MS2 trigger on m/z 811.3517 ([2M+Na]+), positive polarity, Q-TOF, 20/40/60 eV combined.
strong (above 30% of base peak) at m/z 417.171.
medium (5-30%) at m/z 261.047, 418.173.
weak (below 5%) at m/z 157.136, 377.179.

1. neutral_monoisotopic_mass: 394.1816
2. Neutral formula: C19H24F2N4O3
3. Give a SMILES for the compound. Cc1cc(C(=O)N(C)CC(O)CN2CCOCC2)nn1-c1c(F)cccc1F
